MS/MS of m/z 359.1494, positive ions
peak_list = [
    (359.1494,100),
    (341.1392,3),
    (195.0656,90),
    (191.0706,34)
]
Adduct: [M+H]+
Candidate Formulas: C18H22ClF3N2 (-0.7 ppm), C20H22O6 (+1.4 ppm), C15H23ClF4N2O (-3.9 ppm); 38 CHNOPSFCl formulas within 5 ppm
Formula: C20H22O6
Precursor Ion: C20H23O6+
Fragments: 341.1392 C20H21O5+, 195.0656 C10H11O4+, 191.0706 C11H11O3+
Name: 3,4,2',4',6'-PENTAMETHOXYCHALCONE
Smiles: COc1cc(OC)c(C(=O)C=Cc2ccc(OC)c(OC)c2)c(OC)c1
Instrument: Orbitrap ID-X
Collision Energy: 20% (normalized)
